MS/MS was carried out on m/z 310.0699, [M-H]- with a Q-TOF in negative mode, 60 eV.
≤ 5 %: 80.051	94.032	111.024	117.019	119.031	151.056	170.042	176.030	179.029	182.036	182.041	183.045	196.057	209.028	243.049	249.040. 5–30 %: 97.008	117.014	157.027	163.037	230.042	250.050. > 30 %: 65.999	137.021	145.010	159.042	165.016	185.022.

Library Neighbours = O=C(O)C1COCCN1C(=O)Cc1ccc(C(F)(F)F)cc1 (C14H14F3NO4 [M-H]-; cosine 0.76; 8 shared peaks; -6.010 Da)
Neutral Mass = 311.0769
Formula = C15H12F3NO3
Fragments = 250.050 C15H8NO3-, 230.042 C13H6F2NO-, 163.037 C10H5F2-, 111.024 C9H3-, 97.008 C8H-, 80.051 C5H6N-
Groups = carboxylic acid; amide; benzene ring; trifluoromethyl; alkyne
Smiles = O=C(O)C1(C(=O)NCC#Cc2ccc(C(F)(F)F)cc2)CC1
